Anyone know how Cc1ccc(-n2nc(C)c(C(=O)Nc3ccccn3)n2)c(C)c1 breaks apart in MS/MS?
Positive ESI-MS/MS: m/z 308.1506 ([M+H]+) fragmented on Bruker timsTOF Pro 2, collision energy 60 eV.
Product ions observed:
91.0549 → 100 <C7H7+>
78.0343 → 58 <C5H4N+>
118.0658 → 47
105.0706 → 40 <C8H9+>
116.0540 → 31
77.0389 → 30 <C6H5+>
145.0767 → 29
117.0581 → 29
115.0552 → 21
79.0547 → 20
144.0695 → 20
159.0927 → 19
103.0548 → 18 <C8H7+>
128.0501 → 17
143.0703 → 15
132.0806 → 14
169.0767 → 13 <C11H9N2+>
142.0661 → 12
214.0978 → 9 <C12H12N3O+>
170.0742 → 8
Collision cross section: 179.2
